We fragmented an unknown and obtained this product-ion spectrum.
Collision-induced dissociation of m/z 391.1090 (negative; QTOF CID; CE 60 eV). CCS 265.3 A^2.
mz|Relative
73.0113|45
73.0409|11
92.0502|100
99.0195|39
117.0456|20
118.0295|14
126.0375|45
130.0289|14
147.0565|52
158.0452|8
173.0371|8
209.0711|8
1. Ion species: [M+HCOO]-
2. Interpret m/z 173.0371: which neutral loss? C8H14N2O3S
3. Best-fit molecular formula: C16H18N4O3S
4. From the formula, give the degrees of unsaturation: 10
5. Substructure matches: amide, benzene ring, thiazole
6. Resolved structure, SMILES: Cc1nc(CCC(=O)Nc2ccc(C(=O)NCC(N)=O)cc2)cs1
